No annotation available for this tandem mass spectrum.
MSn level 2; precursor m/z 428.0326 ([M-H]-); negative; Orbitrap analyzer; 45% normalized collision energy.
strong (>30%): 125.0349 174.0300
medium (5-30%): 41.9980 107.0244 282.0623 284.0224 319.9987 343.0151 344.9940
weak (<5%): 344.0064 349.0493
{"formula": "C19H13Cl2N5O3", "smiles": "O=C(Nc1cc(-c2ccco2)nn1-c1nc(=O)cc(C)[nH]1)c1ccc(Cl)cc1Cl"}
